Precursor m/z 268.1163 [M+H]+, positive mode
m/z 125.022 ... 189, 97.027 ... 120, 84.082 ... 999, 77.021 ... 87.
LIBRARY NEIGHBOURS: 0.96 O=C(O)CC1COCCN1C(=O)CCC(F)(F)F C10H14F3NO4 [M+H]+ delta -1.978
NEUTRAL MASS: 267.1082
FORMULA: C11H16F3NO3
GROUPS: ester, amide, methoxy, trifluoromethyl
SMILES: COC(=O)C1(NC(=O)CCC(F)(F)F)CCCC1
NAME: methyl 1-(4,4,4-trifluorobutanamido)cyclopentane-1-carboxylate
INSTRUMENT: Bruker timsTOF Pro 2
COLLISION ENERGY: 40 eV
CCS: 151.0
